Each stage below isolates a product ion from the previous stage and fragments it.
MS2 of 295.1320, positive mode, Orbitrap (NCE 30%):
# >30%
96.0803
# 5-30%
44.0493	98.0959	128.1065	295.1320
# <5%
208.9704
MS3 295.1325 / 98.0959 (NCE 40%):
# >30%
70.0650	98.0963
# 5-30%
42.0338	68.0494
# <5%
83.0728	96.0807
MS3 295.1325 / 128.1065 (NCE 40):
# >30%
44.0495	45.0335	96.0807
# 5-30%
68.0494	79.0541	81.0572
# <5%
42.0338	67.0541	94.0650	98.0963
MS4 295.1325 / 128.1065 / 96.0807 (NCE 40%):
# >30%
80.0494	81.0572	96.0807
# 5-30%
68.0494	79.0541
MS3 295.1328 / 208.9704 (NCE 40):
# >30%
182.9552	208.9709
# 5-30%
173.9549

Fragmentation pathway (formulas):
C14H20ClN4O+, minus C8H8ClN3O gives C6H12N+
C14H20ClN4O+, minus C7H6ClN3 gives C7H14NO+, minus CH4O gives C6H10N+
1. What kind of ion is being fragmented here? [M+H]+
2. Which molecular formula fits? C14H19ClN4O
3. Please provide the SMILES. COCC1(CNc2nc(C)c(C#N)cc2Cl)CCCN1
